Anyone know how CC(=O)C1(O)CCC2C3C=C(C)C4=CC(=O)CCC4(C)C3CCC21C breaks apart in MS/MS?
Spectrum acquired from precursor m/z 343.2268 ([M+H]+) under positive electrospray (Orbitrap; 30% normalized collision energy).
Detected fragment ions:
187.112:100[C13H15O+] 267.174:93[C19H23O+] 343.226:86[C22H31O3+] 325.216:59[C22H29O2+] 224.156:42[C17H20+] 175.112:40[C12H15O+] 97.065:28[C6H9O+] 282.198:27[C20H26O+]
